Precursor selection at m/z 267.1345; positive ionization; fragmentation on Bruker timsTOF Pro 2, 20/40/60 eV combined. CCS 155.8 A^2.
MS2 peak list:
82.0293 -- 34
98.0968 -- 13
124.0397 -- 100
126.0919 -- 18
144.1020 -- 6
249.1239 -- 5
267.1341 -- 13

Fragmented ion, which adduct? [M+H]+. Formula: C13H18N2O4. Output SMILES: Cc1noc(C)c1C(=O)N1CC(C(=O)O)CCC1C.
